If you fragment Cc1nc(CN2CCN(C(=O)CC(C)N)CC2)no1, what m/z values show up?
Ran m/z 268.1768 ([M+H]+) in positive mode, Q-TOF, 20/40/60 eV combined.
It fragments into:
Mass       Relative
=====================
70.0652    18
84.0444    12
99.0921    100
101.1078   54
112.0760   16
141.1028   99
167.0929   25
167.1183   21
183.1248   79
225.1352   37
251.1505   20
268.1774   34
Ion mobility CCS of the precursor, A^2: 163.6
